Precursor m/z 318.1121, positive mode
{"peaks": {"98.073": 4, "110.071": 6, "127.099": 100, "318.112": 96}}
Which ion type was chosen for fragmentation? [M+H]+
So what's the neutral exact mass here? 317.1043
Formula: C15H16ClN5O
Proposed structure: Cc1nnc(CNC(=O)Cc2c[nH]c3cc(Cl)ccc23)n1C
MS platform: Bruker timsTOF Pro 2
Which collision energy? 20 eV
Collision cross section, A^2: 231.6
